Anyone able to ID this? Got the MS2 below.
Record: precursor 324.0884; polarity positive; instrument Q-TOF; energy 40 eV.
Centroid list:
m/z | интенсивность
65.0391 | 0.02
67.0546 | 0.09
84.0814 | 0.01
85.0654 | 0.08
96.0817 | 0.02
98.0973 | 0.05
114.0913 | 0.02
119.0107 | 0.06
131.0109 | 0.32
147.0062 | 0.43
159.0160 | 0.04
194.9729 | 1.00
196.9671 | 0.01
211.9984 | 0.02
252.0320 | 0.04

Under [M+H]+, neutral M equals 324.0884 - 1.0073 = 323.0811 Da.
Elemental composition C13H16F3NO3S (+2.6 ppm, RDBE 5), picked from 64 formulas within 10 ppm.
Product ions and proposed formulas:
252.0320 C9H9F3NO2S+, loss of C4H8O
194.9729 C6H2F3O2S+, loss of C7H15NO
131.0109 C6H2F3+, loss of C7H15NO3S
98.0973 C6H12N+, loss of C7H5F3O3S
85.0654 C5H9O+, loss of C8H8F3NO2S
67.0546 C5H7+, loss of C8H10F3NO3S
Substructure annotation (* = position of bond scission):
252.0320 *CN(CC)S(=O)(=O)c1cc(F)c(F)cc1F
194.9729 *S(=O)(=O)c1cc(F)c(F)cc1F
131.0109 *c1cc(F)c(F)cc1F
85.0654 *CC1CCOC1
Hence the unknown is CCN(CC1CCOC1)S(=O)(=O)c1cc(F)c(F)cc1F, corresponding to C13H16F3NO3S.
